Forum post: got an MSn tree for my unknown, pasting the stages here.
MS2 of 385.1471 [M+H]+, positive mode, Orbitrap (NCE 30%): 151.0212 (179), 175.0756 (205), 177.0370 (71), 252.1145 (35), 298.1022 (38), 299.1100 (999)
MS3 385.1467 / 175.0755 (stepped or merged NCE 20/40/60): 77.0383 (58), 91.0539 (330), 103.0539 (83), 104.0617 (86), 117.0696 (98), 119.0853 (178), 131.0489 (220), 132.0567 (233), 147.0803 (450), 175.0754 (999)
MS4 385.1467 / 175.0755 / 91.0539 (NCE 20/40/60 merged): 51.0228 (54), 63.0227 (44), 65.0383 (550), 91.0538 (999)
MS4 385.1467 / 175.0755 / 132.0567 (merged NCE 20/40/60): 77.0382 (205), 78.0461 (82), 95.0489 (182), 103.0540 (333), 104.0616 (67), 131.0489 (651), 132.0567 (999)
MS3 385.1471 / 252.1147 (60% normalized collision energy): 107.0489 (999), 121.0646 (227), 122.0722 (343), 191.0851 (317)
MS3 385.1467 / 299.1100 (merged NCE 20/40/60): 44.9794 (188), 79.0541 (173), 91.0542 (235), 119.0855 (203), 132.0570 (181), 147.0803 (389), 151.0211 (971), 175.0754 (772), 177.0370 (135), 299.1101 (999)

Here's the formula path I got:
C22H25O4S+, minus C11H14O2S gives C11H11O2+, minus C4H4O2 gives C7H7+
C22H25O4S+, minus C11H14O2S gives C11H11O2+, minus C2H3O gives C9H8O+
C22H25O4S+, minus C5H9O2S gives C17H16O2+
C22H25O4S+, minus C4H6O2 gives C18H19O2S+
Formula: C22H24O4S
Class: Linear 1,3-diarylpropanoids / Chalcones and dihydrochalcones
Smiles: CSc1ccc(C(=O)C=Cc2cc(C)c(OC(C)(C)C(=O)O)c(C)c2)cc1
Name: Elafibranor
